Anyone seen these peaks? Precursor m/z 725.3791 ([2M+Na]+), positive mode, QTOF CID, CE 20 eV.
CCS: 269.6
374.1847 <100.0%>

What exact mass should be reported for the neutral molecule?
351.1947
Molecular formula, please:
C21H25N3O2
Fragment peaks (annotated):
374.1847 C21H25N3NaO2+
